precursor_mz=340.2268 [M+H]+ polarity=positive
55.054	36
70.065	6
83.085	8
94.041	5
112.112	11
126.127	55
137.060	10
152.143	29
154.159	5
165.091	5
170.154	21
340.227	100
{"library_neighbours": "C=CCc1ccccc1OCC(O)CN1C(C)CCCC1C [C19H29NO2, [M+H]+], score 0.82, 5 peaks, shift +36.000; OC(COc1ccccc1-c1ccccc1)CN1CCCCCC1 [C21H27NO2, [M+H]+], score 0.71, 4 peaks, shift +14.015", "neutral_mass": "339.2198", "formula": "C22H29NO2", "rdbe": "9", "smiles": "CC1CC(C)CN(CC(O)COc2ccc(-c3ccccc3)cc2)C1", "instrument": "Orbitrap ID-X, MSn scans merged into one pseudo-MS2", "collision_energy": "stepped or merged NCE 20/40/45/60"}
